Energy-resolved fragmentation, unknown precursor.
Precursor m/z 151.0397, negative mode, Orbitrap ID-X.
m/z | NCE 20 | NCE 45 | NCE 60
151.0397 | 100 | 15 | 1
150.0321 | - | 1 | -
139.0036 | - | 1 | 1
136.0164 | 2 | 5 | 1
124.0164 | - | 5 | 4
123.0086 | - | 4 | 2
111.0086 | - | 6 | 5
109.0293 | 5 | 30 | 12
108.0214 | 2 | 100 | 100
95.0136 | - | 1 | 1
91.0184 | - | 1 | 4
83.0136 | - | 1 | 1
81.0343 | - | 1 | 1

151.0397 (C8H7O3-) rules the low-energy spectrum, and 108.0214 (C6H4O2-) rules the high-energy one.
Adduct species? [M-H]-. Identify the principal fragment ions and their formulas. 109.0293 C6H5O2-; 108.0214 C6H4O2-. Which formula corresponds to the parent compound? C8H8O3. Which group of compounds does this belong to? Organooxygen compounds / Carbonyl compounds. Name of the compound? 3',4'-Dihydroxyacetophenone. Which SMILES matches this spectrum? CC(=O)c1ccc(O)c(O)c1.
